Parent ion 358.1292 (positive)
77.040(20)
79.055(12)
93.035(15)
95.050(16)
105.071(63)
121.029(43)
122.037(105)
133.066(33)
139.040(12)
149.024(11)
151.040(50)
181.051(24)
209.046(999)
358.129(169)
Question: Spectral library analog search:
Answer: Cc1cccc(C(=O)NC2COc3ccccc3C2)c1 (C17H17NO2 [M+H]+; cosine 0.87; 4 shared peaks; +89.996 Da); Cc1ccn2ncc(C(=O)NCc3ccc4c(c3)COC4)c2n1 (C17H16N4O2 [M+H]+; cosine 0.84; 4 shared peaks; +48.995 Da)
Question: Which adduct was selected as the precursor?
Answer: [M+H]+
Question: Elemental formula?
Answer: C19H19NO6
Question: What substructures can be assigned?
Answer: carboxylic acid, amide, methoxy, benzene ring
Question: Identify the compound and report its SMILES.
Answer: COc1ccc(C(=O)NC2COc3ccccc3C2)cc1OCC(=O)O
Question: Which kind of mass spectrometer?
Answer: Bruker timsTOF Pro 2
Question: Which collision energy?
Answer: 20/40/60 eV combined
Question: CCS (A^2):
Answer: 186.7
